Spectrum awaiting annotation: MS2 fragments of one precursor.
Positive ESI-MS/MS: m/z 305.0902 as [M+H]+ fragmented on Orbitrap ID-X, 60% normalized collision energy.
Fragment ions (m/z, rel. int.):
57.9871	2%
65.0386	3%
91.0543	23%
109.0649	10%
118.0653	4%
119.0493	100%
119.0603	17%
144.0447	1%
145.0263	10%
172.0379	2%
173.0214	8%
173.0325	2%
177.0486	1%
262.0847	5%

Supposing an [M+H]+ ion, M works out to 305.0902 - 1.0073 = 304.0829 Da.
Considering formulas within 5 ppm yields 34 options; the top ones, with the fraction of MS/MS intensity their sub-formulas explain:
C11H17FN4OS2 +0.5 ppm, 99%
C16H11F3N2O +1.9 ppm, 98%
C14H8N8O +2.7 ppm, 98%
Both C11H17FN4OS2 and C16H11F3N2O rationalize the MS/MS pattern to the same extent, and the correct formula is C16H11F3N2O (+1.9 ppm, RDBE 11).
Product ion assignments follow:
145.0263 C7H4F3+, loss of C9H8N2O
119.0603 C7H7N2+, loss of C9H5F3O
91.0543 C7H7+, loss of C9H5F3N2O
Substructures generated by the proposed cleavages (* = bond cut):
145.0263 *c1ccc(C(F)(F)F)cc1
91.0543 *c1ccc(C)cc1
Best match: Cc1ccc(-c2nnc(-c3ccc(C(F)(F)F)cc3)o2)cc1 [C16H11F3N2O]
